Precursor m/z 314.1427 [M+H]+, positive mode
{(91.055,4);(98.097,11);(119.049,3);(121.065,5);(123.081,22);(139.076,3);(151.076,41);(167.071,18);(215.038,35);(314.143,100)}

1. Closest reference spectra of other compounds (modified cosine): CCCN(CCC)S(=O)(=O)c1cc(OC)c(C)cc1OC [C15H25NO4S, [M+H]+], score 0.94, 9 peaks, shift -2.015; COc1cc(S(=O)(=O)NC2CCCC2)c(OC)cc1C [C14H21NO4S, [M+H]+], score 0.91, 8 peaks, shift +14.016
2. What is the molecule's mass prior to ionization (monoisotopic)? 313.1348
3. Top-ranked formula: C15H23NO4S
4. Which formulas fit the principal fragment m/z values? 215.038 C9H11O4S+; 151.076 C9H11O2+; 123.081 C8H11O+
5. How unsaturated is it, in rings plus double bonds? 5
6. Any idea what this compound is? 1-(2,5-dimethoxy-4-methylbenzenesulfonyl)-3-methylpiperidine
7. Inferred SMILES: COc1cc(S(=O)(=O)N2CCCC(C)C2)c(OC)cc1C
8. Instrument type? Bruker timsTOF Pro 2
9. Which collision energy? 20 eV
10. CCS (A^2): 168.5
